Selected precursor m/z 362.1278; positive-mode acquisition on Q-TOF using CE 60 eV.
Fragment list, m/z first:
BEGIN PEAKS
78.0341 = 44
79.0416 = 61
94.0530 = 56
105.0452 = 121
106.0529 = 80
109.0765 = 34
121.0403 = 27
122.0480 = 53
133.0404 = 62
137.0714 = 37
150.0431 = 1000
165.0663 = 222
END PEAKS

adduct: [M+H]+
formula: C18H20ClN3O3
groups: methoxy, urea, benzene ring, pyridine, morpholine, aryl chloride
smiles: c1cc(C2CN(C(=O)Nc3cc(C)cnc3OC)CCO2)ccc1Cl
